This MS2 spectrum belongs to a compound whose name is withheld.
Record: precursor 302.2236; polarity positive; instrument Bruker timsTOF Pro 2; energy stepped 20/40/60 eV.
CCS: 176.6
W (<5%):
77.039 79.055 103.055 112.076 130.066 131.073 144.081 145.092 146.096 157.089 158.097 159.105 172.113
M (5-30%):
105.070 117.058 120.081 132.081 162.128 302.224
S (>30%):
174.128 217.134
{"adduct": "[M+H]+", "formula": "C18H27N3O", "smiles": "Cc1ccc(CNC(=O)N(C)C2CCC2)c(N2CCCC2)c1"}
